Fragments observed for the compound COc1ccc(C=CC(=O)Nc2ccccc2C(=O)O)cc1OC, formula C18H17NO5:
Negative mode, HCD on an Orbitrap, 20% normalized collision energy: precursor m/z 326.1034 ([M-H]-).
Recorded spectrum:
INTENSE, above 30% of base peak:
282.1123 [C17H16NO3-] / 326.1020 [C18H16NO5-]
MODERATE, 5-30%:
144.0450 [C9H6NO-] / 254.1175 [C16H16NO2-] / 266.0812 [C16H12NO3-] / 267.0890 [C16H13NO3-]
